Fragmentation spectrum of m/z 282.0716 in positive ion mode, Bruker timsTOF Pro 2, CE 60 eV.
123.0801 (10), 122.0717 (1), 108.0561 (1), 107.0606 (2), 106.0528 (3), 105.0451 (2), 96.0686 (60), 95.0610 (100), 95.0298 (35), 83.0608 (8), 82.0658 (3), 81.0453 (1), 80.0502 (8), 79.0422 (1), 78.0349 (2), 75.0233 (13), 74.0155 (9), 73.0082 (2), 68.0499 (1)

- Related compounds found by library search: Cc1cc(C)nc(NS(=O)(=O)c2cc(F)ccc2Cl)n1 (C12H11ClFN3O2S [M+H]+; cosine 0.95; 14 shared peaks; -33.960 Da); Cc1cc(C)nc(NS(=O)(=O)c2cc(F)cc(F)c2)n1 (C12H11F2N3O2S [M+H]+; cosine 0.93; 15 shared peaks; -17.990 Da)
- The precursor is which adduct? [M+H]+
- Which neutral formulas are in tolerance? C13H16NO2PS (+1.4 ppm), C12H9F6N (+1.4 ppm), C17H9F2NO (-3.2 ppm), C12H12FN3O2S (+3.2 ppm), C12H15N3OS2 (-4.7 ppm); 40 CHNOPSFCl formulas within 10 ppm
- Which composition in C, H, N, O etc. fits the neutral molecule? C12H12FN3O2S
- For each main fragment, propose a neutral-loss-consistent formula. 95.0298 C6H4F+; 75.0233 C6H3+
- Molecular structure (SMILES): N(c1nc(C)cc(C)n1)S(=O)(=O)c1cccc(F)c1
